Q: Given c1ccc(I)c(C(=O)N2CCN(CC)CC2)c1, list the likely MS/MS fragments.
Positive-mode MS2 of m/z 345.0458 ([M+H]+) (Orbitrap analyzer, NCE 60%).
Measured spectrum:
strong (>30%): 94.0409 230.9309 [C7H4IO+]
medium (5-30%): 76.0304 [C6H4+]
weak (<5%): 104.0253 [C7H4O+] 105.0331 [C7H5O+] 202.9353 [C6H4I+] 220.9459
